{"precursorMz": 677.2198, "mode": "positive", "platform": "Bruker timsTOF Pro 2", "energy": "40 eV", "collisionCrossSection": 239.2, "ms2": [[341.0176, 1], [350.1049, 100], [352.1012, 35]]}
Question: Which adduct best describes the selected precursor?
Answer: [2M+Na]+
Question: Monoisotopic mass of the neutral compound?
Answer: 327.1150
Question: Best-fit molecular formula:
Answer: C15H19ClFN3O2
Question: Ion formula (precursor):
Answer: C30H38Cl2F2N6NaO4+
